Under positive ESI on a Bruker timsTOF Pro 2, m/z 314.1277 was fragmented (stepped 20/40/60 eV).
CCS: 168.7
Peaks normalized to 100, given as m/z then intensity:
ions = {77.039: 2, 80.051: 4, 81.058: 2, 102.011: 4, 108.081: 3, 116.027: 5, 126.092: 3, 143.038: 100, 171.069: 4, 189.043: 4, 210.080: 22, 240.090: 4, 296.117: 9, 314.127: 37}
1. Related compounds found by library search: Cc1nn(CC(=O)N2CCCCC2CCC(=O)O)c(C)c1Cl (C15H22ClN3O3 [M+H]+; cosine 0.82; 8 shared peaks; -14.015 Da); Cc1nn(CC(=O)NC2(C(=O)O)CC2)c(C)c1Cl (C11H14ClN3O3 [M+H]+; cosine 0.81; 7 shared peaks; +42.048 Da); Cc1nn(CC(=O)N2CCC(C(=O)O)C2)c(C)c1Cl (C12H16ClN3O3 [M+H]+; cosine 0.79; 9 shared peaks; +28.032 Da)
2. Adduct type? [M+H]+
3. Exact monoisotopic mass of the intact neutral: 313.1193
4. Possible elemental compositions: C13H25Cl2NO3 (-2.3 ppm), C12H16F5N3O (-3.0 ppm), C14H20ClN3O3 (+3.5 ppm), C11H24ClN3O3S (-7.2 ppm), C18H20NO2P (-8.8 ppm); 37 CHNOPSFCl formulas within 10 ppm
5. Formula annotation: C14H20ClN3O3
6. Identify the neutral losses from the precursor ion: H2O (water) to 296.117
7. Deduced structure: Cc1nn(CC(=O)N(CC(C)C(=O)O)C2CC2)c(C)c1Cl
